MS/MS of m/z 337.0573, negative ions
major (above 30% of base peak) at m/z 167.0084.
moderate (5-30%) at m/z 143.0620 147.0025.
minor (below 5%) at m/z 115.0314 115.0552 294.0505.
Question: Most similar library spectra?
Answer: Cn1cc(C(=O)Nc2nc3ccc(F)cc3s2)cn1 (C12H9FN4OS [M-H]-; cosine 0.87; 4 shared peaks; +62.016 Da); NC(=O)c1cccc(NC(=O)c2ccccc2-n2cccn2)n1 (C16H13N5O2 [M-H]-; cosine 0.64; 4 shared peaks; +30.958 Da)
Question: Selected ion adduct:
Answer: [M-H]-
Question: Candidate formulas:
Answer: C19H15ClN2S (+0.4 ppm), C12H6F4N8 (-1.7 ppm), C17H11FN4OS (+2.4 ppm), C14H9F3N4O3 (+5.6 ppm), C8H14F4N4O4S (-7.7 ppm); 109 CHNOPSFCl formulas within 10 ppm
Question: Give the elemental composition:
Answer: C17H11FN4OS
Question: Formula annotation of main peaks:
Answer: 167.0084 C7H4FN2S-, 147.0025 C7H3N2S-, 143.0620 C9H7N2-
Question: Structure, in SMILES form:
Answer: O=C(Nc1nc2ccc(F)cc2s1)c1c[nH]nc1-c1ccccc1
Question: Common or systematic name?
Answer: N-(6-fluoro-1,3-benzothiazol-2-yl)-3-phenyl-1H-pyrazole-4-carboxamide
Question: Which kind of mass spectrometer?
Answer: Bruker timsTOF Pro 2
Question: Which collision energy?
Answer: 40 eV
Question: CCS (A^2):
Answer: 178.8
